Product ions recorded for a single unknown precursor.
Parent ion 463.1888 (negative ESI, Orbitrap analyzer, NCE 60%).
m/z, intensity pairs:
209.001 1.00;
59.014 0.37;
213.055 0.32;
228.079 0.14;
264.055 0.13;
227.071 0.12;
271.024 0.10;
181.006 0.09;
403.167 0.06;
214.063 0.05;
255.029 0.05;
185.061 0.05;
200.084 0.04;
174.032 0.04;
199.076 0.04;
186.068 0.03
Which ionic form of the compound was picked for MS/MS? [M-H]-. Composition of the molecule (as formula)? C25H33ClO6. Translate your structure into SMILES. CC(=O)OC(CC1(C)C(C)CCC(=O)C1C)C(C)=CCc1c(O)c(Cl)c(C)c(C=O)c1O. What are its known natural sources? Neonectria coccinea, Nectria selenosporii.
